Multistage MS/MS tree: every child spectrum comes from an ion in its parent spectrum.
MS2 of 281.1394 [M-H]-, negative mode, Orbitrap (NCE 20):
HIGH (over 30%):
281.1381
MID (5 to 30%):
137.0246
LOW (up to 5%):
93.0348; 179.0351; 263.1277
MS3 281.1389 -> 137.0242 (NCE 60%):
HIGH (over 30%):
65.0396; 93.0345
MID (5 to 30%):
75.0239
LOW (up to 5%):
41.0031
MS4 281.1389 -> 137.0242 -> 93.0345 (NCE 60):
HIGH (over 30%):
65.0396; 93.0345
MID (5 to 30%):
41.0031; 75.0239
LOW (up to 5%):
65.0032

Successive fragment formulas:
C15H21O5- -(C8H16O2)-> C7H5O3- -(CO2)-> C6H5O-
Question: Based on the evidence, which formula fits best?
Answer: C15H22O5
Question: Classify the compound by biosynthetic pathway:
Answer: Terpenoids > Sesquiterpenoids
Question: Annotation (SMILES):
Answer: CC(CO)CCCC(C)(O)c1ccc(C(=O)O)cc1O
Question: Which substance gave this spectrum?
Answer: 12-Hydroxysydonic acid
